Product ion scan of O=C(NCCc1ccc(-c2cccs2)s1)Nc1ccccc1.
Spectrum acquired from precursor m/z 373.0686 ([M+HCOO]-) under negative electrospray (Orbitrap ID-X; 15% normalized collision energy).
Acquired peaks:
up to 5%: 92.050
5 to 30%: 135.056, 327.063, 41.998
over 30%: 44.998
